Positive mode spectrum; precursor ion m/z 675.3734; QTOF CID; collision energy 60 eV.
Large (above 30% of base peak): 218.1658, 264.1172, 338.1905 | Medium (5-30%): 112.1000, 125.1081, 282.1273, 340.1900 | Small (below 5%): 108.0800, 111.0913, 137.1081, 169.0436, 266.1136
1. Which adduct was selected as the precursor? [2M+H]+
2. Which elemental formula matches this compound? C17H27N3O2S
3. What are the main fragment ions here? 282.1273 C13H20N3O2S+; 264.1172 C13H18N3OS+; 218.1658 C13H20N3+; 137.1081 C8H13N2+; 125.1081 C7H13N2+; 112.1000 C6H12N2+
4. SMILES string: CN1C2CCC1CN(c1ccc(S(=O)(=O)C(C)(C)C)nc1)CC2
